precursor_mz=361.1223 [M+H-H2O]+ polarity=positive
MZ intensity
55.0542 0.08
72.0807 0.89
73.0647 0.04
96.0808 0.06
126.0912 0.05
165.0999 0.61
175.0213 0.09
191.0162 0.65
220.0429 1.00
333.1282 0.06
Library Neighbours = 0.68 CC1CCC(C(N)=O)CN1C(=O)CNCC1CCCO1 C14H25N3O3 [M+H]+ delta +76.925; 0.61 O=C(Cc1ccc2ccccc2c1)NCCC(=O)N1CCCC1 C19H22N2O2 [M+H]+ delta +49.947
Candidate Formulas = C15H23FN2O6S (-1.3 ppm), C18H22N2O5S (+1.7 ppm), C21H27ClS2 (+3.5 ppm), C14H26F3O4PS (+3.8 ppm); 64 CHNOPSFCl formulas within 5 ppm
Formula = C18H22N2O5S
Fragments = 220.0429 C11H10NO2S+; 191.0162 C10H7O2S+; 175.0213 C10H7OS+; 72.0807 C4H10N+; 55.0542 C4H7+
Smiles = CC(C)(CNC(=O)CCNS(=O)(=O)c1ccc2ccccc2c1)C(=O)O
Instrument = Orbitrap ID-X
Collision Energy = 30% (normalized)
